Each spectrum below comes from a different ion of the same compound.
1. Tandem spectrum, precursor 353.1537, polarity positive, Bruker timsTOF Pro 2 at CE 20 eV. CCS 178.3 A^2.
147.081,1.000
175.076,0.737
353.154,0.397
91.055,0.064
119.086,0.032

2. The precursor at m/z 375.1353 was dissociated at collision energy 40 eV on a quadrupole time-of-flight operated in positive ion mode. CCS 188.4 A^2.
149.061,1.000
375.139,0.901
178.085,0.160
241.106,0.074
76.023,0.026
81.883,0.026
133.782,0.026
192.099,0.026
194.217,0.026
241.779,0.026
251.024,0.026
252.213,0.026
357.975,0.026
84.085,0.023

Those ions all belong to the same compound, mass 352.1464 from 353.1537 as [M+H]+, 352.1461 from 375.1353 as [M+Na]+.
formula: C17H24N2O4S
fragments: from the [M+Na]+ precursor, 149.061 C9H9O2+
smiles: COc1ccccc1C1(C(=O)NC2CCN(S(C)(=O)=O)CC2)CC1
